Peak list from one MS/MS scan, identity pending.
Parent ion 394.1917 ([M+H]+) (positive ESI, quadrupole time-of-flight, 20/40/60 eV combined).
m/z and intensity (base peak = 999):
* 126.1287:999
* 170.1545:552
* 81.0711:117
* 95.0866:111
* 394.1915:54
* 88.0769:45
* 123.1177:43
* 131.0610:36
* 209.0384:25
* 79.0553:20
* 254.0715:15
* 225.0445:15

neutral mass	393.1835
formula	C18H27N5O3S
smiles	O=S(C)(=O)c1ccc(-n2nnnc2CNC(CCO)C2CCCCC2)cc1
name	3-cyclohexyl-3-({[1-(4-methanesulfonylphenyl)-1H-1,2,3,4-tetrazol-5-yl]methyl}amino)propan-1-ol
